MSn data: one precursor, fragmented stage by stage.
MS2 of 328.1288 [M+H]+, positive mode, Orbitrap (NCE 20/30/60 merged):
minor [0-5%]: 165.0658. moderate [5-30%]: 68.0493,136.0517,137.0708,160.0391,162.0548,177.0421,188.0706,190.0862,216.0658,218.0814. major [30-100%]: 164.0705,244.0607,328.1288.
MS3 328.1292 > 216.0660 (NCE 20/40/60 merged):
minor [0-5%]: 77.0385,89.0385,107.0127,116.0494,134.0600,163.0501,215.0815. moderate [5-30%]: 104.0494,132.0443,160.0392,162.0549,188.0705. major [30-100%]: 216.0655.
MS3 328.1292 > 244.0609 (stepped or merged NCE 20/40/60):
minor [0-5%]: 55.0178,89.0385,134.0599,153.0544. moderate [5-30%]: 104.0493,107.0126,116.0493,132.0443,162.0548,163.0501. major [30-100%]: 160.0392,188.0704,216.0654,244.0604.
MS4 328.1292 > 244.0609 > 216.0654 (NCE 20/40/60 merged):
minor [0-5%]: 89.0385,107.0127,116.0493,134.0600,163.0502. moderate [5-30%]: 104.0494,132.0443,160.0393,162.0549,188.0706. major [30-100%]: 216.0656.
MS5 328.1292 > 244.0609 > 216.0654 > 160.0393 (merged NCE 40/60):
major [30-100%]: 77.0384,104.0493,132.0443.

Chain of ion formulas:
C17H18N3O4+ -(C5H8N2O)-> C12H10NO3+
Deduce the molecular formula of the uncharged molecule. C17H17N3O4. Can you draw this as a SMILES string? O=C1CC(c2nc(C3CC3)no2)CN1c1ccc2c(c1)OCCO2. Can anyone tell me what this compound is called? 4-(3-cyclopropyl-1,2,4-oxadiazol-5-yl)-1-(2,3-dihydro-1,4-benzodioxin-6-yl)pyrrolidin-2-one.
